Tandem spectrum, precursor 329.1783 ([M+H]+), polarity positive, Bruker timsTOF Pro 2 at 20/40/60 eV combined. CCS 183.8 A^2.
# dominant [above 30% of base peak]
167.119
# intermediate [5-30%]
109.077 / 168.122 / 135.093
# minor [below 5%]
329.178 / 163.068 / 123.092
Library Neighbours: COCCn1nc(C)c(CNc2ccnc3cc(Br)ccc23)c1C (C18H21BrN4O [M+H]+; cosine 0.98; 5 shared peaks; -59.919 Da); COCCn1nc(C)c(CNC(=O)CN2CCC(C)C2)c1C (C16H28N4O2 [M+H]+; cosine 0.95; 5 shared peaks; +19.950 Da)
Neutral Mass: 328.1699
Candidate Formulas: C18H21FN4O (+3.3 ppm), C18H24N4S (-3.5 ppm), C13H27F2N2O3P (-5.2 ppm), C15H31ClFO2P (-7.3 ppm); 38 CHNOPSFCl formulas within 10 ppm
Formula: C18H21FN4O
Smiles: COCCn1nc(C)c(CNc2ccnc3cc(F)ccc23)c1C
